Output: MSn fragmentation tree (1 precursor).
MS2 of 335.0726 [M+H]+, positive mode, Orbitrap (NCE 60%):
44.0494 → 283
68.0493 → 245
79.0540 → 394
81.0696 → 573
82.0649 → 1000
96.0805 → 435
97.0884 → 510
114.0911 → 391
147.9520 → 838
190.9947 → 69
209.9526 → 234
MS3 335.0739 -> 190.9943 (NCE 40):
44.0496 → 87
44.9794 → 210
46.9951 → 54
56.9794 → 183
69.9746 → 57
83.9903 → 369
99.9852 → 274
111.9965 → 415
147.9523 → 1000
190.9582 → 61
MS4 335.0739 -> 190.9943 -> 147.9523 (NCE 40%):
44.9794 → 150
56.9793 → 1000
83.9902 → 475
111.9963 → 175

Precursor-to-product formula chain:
C12H19N2O5S2+ -(C7H12O3)-> C5H7N2O2S2+ -(C2H5N)-> C3H2NO2S2+
formula	C12H18N2O5S2
smiles	O(CC)CC1CCCN(S(=O)(=O)c2csnc2C(=O)O)C1
name	4-{[3-(ethoxymethyl)piperidin-1-yl]sulfonyl}-1,2-thiazole-3-carboxylic acid
